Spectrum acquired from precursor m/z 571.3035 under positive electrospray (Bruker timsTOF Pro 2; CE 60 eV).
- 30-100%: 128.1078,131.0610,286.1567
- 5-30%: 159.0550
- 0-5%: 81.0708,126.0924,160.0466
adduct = [2M+H]+
formula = C16H19N3O2
fragments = 286.1567 C16H20N3O2+, 159.0550 C9H7N2O+, 131.0610 C8H7N2+, 128.1078 C7H14NO+, 126.0924 C7H12NO+
name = 2-(1H-indazol-6-yl)-1-{2-oxa-7-azaspiro[4.4]nonan-7-yl}ethan-1-one
smiles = O=C(Cc1ccc2cn[nH]c2c1)N1CCC2(CCOC2)C1
